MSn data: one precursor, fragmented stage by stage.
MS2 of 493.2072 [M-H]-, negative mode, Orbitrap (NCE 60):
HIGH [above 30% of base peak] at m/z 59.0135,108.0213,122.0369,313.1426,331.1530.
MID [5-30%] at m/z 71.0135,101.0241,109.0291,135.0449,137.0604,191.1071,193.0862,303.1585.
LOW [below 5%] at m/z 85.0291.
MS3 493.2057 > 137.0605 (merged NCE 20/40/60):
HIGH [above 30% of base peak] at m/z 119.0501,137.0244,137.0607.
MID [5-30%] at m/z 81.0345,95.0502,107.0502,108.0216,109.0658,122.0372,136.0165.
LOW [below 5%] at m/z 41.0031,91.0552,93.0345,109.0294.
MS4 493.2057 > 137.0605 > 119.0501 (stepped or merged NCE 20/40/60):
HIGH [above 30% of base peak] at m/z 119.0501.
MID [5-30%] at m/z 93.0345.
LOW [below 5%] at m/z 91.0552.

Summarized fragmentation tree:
C25H33O10- -(C17H24O8)-> C8H9O2- -(H2O)-> C8H7O-
FORMULA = C25H34O10
NP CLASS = Shikimates and Phenylpropanoids / Diarylheptanoids / Linear diarylheptanoids
SMILES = OCC1OC(OC(CCCCc2ccc(O)c(O)c2)CCc2ccc(O)c(O)c2)C(O)C(O)C1O
NAME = Rubranoside A
